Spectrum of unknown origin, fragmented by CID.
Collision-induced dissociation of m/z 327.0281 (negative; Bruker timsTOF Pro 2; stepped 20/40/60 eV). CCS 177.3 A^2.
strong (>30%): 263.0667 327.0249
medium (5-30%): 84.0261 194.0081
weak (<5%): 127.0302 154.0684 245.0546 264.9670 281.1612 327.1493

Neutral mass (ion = [M-H]-): 327.0281 + 1.0073 = 328.0354 Da.
114 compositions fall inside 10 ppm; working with C13H13FN2O3S2 (+0.7 ppm; RDBE 8).
Main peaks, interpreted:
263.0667 C13H12FN2OS-, loss of sulfur dioxide (O2S)
245.0546 C13H10FN2S-, loss of H2O3S
84.0261 C4H3FN-, loss of C9H9NO3S2
Output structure CC1CC(NC(=O)c2cc(F)c[nH]2)c2ccsc2S1(=O)=O, formula C13H13FN2O3S2.
